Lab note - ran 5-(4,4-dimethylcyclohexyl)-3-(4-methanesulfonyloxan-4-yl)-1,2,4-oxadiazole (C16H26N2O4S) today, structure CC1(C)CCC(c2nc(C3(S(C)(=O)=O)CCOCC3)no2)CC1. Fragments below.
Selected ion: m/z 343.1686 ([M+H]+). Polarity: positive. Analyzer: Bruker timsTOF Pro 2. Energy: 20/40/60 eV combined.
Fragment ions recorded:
263.1761	999	C15H23N2O2+
233.1653	735	C14H21N2O+
69.0696	157	C5H9+
111.1169	138	C8H15+
343.1693	126	C16H27N2O4S+
83.0488	28	C5H7O+
CCS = 180.5
